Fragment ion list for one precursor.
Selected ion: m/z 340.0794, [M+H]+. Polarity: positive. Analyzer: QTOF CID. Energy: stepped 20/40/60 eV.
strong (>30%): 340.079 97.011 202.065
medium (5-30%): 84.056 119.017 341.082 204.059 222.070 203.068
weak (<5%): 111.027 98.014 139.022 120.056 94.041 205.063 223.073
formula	C14H17N3O3S2
groups	amide, thiophene, pyrazole
smiles	n1(C2CCS(=O)(=O)C2)nccc1NC(=O)CCc1cccs1
